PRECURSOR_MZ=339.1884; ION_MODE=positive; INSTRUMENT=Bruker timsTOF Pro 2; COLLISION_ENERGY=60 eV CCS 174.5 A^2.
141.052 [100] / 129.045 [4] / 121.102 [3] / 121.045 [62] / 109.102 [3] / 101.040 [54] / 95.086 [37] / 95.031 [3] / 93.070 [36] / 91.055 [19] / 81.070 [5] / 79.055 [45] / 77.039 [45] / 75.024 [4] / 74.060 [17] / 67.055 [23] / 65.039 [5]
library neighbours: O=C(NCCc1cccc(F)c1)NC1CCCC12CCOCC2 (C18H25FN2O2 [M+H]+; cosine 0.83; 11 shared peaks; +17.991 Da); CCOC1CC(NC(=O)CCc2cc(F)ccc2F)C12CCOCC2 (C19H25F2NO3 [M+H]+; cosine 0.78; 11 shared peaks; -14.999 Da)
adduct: [M+H]+
neutral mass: 338.1806
candidate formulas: C13H30N4O2S2 (+0.3 ppm), C13H22N8O3 (-1.1 ppm), C18H24F2N2O2 (+1.6 ppm), C15H31ClN2O2S (+4.9 ppm), C16H32FO2PS (-9.9 ppm); 35 CHNOPSFCl formulas within 10 ppm
formula: C18H24F2N2O2
fragments: 141.052 C8H7F2+; 79.055 C6H7+; 77.039 C6H5+
smiles: O=C(NCCc1ccc(F)cc1F)NC1CCOC2(CCCC2)C1
